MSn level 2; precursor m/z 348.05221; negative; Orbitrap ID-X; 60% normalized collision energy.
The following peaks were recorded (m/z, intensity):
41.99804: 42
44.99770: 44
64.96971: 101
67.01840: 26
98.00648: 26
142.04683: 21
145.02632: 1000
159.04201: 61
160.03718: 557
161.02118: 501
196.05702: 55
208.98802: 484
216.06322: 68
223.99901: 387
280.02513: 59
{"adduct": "[M-H]-", "precursor_ion": "C14H13F3NO4S-", "fragments": "280.02513 C13H8F2NO2S-; 64.96971 HO2S-", "formula": "C14H14F3NO4S", "rdbe": "7", "smiles": "CC(O)(CNS(=O)(=O)c1ccc(C(F)(F)F)cc1)c1ccco1"}
